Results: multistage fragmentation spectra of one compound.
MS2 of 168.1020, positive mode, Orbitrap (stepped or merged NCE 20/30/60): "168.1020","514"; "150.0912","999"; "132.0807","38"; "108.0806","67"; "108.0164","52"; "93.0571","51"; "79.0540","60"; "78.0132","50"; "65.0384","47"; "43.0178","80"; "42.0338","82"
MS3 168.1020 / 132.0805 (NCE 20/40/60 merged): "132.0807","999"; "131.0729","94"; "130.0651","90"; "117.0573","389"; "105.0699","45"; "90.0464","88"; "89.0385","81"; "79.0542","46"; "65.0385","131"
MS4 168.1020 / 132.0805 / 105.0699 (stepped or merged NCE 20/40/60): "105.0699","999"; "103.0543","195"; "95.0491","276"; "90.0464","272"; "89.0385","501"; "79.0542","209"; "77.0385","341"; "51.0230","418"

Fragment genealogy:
C9H14NO2+, minus H4O2 gives C9H10N+, minus CHN gives C8H9+
adduct	[M+H]+
formula	C9H13NO2
smiles	CC(=O)C1=C(C)NC(C)CC1=O
